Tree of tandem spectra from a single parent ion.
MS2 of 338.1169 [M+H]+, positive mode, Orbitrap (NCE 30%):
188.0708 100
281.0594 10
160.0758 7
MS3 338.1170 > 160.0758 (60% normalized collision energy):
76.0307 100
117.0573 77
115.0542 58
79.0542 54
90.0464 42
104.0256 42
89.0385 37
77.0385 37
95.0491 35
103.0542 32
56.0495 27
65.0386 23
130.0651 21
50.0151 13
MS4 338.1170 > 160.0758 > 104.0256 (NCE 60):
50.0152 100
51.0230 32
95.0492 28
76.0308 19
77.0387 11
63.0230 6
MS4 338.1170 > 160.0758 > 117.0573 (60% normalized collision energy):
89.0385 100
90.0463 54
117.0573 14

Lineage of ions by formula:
C15H20N3O4S+ -(C5H10N2O3S)-> C10H10NO+ -(C3H6N)-> C7H4O+
C15H20N3O4S+ -(C5H10N2O3S)-> C10H10NO+ -(C2H3O)-> C8H7N+
- Chemical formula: C15H19N3O4S
- Structure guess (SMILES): C(=O)(c1ccc(C(=O)NC2CC2)cc1)N1CCC(S(N)(=O)=O)C1
